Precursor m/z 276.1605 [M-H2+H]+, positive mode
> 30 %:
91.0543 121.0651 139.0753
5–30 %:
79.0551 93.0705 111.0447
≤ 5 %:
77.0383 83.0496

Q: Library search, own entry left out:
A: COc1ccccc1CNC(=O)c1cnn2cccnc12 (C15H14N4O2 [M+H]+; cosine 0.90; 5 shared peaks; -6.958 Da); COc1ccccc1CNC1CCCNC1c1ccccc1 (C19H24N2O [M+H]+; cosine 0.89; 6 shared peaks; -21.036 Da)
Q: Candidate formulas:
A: C9H23N7OS (+1.4 ppm), C16H23NO3 (+3.9 ppm), C11H24ClN5O (+7.0 ppm), C10H24N5O2P (+7.6 ppm), C9H20FN7O2 (+9.5 ppm); 10 CHNOPSFCl formulas within 10 ppm
Q: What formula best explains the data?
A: C16H23NO3
Q: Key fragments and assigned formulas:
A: 139.0753 C8H11O2+; 121.0651 C8H9O+; 111.0447 C6H7O2+; 93.0705 C7H9+; 91.0543 C7H7+
Q: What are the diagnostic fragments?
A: 91.0543 = benzyl/tropylium; 77.0383 = phenyl
Q: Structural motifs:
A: amide, methoxy, benzene ring
Q: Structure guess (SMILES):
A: C1(CC)OCCCC1C(=O)NCc1ccccc1OC
Q: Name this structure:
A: 2-ethyl-N-[(2-methoxyphenyl)methyl]oxane-3-carboxamide
Q: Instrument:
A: Bruker timsTOF Pro 2
Q: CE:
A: 40 eV
